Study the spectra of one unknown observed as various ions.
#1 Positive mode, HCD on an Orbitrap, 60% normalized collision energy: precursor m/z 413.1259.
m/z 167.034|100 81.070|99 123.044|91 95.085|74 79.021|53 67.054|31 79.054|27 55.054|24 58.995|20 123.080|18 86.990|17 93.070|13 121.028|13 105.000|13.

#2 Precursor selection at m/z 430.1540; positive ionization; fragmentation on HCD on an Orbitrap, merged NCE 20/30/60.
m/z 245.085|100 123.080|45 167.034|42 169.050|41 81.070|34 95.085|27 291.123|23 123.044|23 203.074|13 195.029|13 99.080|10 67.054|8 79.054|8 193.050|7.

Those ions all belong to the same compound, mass 412.1186 from 413.1259 as [M+H]+, 412.1202 from 430.1540 as [M+NH4]+.
FORMULA: C19H24O8S
FRAGMENTS: from the [M+H]+ precursor, 105.000 C3H5O2S+; 86.990 C3H3OS+; 79.021 C2H7OS+; 58.995 C2H3S+
SMILES: CC1CCCC(SCC(O)C(=O)O)CC(=O)c2c(O)cc(O)cc2CC(=O)O1
NAME: Sumalarin C
